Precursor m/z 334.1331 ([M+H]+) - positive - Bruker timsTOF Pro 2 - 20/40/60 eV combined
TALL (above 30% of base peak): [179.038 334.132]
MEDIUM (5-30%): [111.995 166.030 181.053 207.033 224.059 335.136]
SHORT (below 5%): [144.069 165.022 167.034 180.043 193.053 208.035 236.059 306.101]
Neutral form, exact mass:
333.1244
Report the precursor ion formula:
C17H21ClN3O2+
Fragment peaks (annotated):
224.059 C10H11ClN3O+; 207.033 C10H8ClN2O+; 181.053 C9H10ClN2+; 179.038 C9H8ClN2+
Write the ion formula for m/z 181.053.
C9H10ClN2+
Which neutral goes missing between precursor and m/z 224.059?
C7H10O
Q: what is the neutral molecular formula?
C17H20ClN3O2
Sum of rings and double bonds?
9
Which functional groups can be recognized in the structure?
amide, pyridine, imidazole, aryl chloride
Canonical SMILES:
CCc1nc2ccc(Cl)cn2c1C(=O)NC1CC12CCOCC2
